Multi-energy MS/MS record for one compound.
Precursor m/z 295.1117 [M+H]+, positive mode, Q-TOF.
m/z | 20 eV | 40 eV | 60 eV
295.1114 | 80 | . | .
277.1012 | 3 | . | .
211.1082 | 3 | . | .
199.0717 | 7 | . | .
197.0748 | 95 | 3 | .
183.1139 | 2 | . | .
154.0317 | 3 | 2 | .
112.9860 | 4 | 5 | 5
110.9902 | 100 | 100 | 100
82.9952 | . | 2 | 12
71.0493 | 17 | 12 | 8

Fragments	197.0748 C9H13N2OS+; 110.9902 C5H3OS+; 82.9952 C4H3S+; 71.0493 C4H7O+
Formula	C14H18N2O3S
Smiles	O=C(c1cccs1)N1CCN(C(=O)C2CCCO2)CC1
Name	1-(oxolane-2-carbonyl)-4-(thiophene-2-carbonyl)piperazine
